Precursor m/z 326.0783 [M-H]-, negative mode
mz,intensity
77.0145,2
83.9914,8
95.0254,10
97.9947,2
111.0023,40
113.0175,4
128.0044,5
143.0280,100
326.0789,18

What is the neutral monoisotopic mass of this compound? 327.0853. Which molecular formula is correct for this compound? C14H15F2N3O2S. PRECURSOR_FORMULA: C14H14F2N3O2S-. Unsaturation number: 8. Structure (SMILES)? c1(CCNC(=O)Nc2nc(COC)cs2)ccc(F)c(F)c1. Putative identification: 1-[2-(3,4-difluorophenyl)ethyl]-3-[4-(methoxymethyl)-1,3-thiazol-2-yl]urea. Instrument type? Bruker timsTOF Pro 2. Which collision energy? stepped 20/40/60 eV. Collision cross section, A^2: 177.2.
